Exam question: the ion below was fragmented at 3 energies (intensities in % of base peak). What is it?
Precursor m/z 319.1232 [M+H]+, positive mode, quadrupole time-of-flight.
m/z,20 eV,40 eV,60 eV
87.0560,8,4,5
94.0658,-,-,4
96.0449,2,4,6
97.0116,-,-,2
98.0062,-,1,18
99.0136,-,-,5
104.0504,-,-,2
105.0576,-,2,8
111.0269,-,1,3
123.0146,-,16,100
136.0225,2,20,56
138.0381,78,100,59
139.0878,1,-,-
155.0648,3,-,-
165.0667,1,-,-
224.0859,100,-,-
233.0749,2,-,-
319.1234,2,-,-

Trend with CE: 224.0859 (C10H14N3OS+) dominant early, 123.0146 (C6H5NS+) dominant late.
fragments: 224.0859 C10H14N3OS+, 138.0381 C7H8NS+, 136.0225 C7H6NS+, 123.0146 C6H5NS+, 98.0062 C4H4NS+
formula: C15H18N4O2S
smiles: O=C(NCCOc1cccnc1)NC(c1nccs1)C1CC1
